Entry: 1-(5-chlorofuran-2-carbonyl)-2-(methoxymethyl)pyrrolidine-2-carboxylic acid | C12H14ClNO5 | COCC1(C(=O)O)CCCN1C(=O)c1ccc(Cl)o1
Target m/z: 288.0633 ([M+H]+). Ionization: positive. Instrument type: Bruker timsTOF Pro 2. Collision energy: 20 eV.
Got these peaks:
m/z	intensidad	asignación
114.0919	2	C6H12NO+
128.9745	7	C5H2ClO2+
178.0867	2	C10H12NO2+
206.0820	3	C11H12NO3+
210.0327	11	C10H9ClNO2+
214.0630	3	C10H13ClNO2+
242.0588	41	C11H13ClNO3+
256.0374	100	C11H11ClNO4+
288.0648	4	C12H15ClNO5+
